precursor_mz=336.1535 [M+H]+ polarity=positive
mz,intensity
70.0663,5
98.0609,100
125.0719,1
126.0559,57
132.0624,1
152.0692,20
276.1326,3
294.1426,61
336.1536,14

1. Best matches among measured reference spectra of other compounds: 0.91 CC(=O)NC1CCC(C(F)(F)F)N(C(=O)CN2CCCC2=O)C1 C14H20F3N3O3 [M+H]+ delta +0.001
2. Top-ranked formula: C14H20F3N3O3
3. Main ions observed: 294.1426 C12H19F3N3O2+, 152.0692 C6H9F3N+, 98.0609 C5H8NO+
4. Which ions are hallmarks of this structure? 70.0663 = pyrrolinium (proline/pyrrolidine immonium)
5. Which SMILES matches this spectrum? CC(=O)N1CC(NC(=O)CN2CCCC2=O)CCC1C(F)(F)F
6. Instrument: Bruker timsTOF Pro 2
7. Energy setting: stepped 20/40/60 eV
8. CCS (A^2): 171.9
